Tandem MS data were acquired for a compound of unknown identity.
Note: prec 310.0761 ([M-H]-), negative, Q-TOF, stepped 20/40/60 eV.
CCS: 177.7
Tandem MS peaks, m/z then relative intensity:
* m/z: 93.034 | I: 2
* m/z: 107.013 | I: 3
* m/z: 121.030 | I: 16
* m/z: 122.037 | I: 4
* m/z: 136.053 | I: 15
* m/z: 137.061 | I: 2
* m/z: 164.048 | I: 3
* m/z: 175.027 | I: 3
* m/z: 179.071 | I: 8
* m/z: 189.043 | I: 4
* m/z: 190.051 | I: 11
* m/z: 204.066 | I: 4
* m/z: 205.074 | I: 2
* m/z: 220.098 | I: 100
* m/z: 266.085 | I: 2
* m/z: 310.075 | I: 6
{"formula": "C14H17NO5S", "smiles": "COc1ccc(C(=O)NC2(C(=O)O)CCSC2)cc1OC"}
